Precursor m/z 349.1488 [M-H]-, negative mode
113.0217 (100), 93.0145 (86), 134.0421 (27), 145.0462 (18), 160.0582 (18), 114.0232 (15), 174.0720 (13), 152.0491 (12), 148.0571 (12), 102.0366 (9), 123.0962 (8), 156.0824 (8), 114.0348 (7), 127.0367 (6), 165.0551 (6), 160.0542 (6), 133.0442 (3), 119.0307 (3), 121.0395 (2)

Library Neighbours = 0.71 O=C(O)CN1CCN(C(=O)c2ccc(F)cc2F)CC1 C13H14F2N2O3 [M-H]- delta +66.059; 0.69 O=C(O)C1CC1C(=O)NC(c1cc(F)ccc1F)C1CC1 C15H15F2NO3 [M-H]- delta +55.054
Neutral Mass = 350.1554
Formula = C17H20F2N4O2
Smiles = O=C(O)Cn1cc(CCN2CCC(c3cccc(F)c3F)CC2)nn1
Name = 2-(4-{2-[4-(2,3-difluorophenyl)piperidin-1-yl]ethyl}-1H-1,2,3-triazol-1-yl)acetic acid
Instrument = Bruker timsTOF Pro 2
Collision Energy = 60 eV
Ccs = 179.3
